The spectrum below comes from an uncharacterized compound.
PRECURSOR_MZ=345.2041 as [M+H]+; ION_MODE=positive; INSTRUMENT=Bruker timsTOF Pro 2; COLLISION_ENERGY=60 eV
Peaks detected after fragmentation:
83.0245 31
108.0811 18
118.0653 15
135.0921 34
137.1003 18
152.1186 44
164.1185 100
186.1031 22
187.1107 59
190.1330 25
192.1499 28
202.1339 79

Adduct [M+H]+ -> M = 345.2041 - 1.0073 = 344.1968 Da
How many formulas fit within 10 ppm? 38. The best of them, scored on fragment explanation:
C17H24N6O2 +2.2 ppm, 96%
C12H22F2N10 -8.3 ppm, 89%
C15H23F3N6 +9.3 ppm, 89%
C22H24N4 -9.5 ppm, 90%
C17H24N6O2 accounts for m/z 83.0245 as C3H3N2O+, something the runner-up C22H24N4 cannot do.
Chosen: C17H24N6O2. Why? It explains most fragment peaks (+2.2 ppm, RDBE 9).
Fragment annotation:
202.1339 C12H16N3+, loss of C5H9N3O2
192.1499 C11H18N3+, loss of C6H7N3O2
190.1330 C11H16N3+, loss of C6H9N3O2
164.1185 C9H14N3+, loss of C8H11N3O2
152.1186 C8H14N3+, loss of C9H11N3O2
135.0921 C8H11N2+, loss of C9H14N4O2
118.0653 C8H8N+, loss of C9H17N5O2
83.0245 C3H3N2O+, loss of C14H22N4O
Substructure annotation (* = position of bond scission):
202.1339 *C1(*)CCN(c2nc(CC)cc(CC)n2)C1
192.1499 *CCN(C*)c1nc(CC)cc(CC)n1
190.1330 *CCN(C*)c1nc(CC)cc(CC)n1
152.1186 *N(*)c1nc(CC)cc(CC)n1
Spectrum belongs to N-[1-(4,6-diethylpyrimidin-2-yl)-3-(3-methyl-1,2,4-oxadiazol-5-yl)pyrrolidin-3-yl]acetamide (C17H24N6O2); structure given as c1(CC)cc(CC)nc(N2CCC(NC(C)=O)(c3nc(C)no3)C2)n1.
